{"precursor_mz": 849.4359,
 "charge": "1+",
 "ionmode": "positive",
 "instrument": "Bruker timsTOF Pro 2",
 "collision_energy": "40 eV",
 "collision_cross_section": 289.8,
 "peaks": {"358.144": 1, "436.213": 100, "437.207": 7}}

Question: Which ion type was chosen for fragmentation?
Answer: [2M+Na]+
Question: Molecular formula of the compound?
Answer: C22H28FN5O2
Question: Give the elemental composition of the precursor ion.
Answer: C44H56F2N10NaO4+
Question: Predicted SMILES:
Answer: Cc1ccc(C(=O)NCC2CCn3ncc(C(=O)N4CCN(C)CC4)c3C2)c(F)c1
